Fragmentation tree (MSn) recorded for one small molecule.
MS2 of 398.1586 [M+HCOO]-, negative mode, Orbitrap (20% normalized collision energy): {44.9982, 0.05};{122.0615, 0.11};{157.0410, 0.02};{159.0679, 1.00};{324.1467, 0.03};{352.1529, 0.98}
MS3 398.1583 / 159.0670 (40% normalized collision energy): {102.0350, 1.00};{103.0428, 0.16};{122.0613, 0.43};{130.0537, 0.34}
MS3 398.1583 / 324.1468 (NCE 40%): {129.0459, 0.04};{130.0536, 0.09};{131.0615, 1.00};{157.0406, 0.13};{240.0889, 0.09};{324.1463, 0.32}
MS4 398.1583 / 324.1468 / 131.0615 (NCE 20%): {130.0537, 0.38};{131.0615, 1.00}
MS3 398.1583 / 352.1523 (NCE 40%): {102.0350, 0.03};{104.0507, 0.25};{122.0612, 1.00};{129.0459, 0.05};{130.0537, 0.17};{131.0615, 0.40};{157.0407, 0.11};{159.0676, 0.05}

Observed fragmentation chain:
C18H20N7O4-, minus C10H13N3O4 gives C8H7N4-
C18H20N7O4-, minus CH2O2 gives C17H18N7O2-
1. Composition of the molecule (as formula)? C17H19N7O2
2. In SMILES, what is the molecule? O=C(Cc1ccc(-n2cnnn2)cc1)Nc1cnn(CC2CCCO2)c1
